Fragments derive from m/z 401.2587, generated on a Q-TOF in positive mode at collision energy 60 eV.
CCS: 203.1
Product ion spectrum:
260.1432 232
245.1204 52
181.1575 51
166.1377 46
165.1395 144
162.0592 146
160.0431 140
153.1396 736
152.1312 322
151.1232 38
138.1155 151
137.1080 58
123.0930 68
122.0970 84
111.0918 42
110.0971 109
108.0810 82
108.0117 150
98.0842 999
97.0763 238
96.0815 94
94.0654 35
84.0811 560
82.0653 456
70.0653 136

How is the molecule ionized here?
[M+H]+
Elemental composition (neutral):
C19H36N4O3S
Proposed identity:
2-[4-(1-methanesulfonylpiperidin-4-yl)piperazin-1-yl]-N-(3-methylcyclohexyl)acetamide
Which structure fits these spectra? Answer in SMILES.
CC1CCCC(NC(=O)CN2CCN(C3CCN(S(C)(=O)=O)CC3)CC2)C1
